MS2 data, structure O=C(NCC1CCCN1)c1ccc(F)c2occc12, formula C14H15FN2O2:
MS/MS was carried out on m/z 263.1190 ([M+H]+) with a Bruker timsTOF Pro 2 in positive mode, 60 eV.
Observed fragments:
+++ [30-100%]: 107.0297 [C7H4F+],135.0245 [C8H4FO+]
++ [5-30%]: 81.0134
